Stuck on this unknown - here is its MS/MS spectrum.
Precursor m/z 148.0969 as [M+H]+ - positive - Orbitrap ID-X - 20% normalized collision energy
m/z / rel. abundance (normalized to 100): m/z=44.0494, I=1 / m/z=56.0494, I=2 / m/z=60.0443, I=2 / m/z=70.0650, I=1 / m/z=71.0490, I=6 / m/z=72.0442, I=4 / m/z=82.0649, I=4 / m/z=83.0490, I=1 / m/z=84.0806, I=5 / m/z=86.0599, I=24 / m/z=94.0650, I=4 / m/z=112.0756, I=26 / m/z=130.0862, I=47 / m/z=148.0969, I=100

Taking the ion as [M+H]+, the neutral mass is 148.0969 - 1.0073 = 147.0896 Da.
We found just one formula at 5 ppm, C6H13NO3, with +0.5 ppm error and RDBE 1.
Observed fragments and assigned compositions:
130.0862 C6H12NO2+, loss of water (H2O)
112.0756 C6H10NO+, loss of two waters (H4O2)
94.0650 C6H8N+, loss of H6O3
86.0599 C4H8NO+, loss of C2H6O2
84.0806 C5H10N+, loss of CH4O3; tetrahydropyridinium (piperidine type)
72.0442 C3H6NO+, loss of C3H8O2
71.0490 C4H7O+, loss of C2H7NO2
The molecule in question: Fagomine (C6H13NO3), SMILES OCC1NCCC(O)C1O.
Chemical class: Piperidines
What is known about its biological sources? Morus alba, Castanospermum australe, Xanthocercis zambesiaca, Morus indica, among others
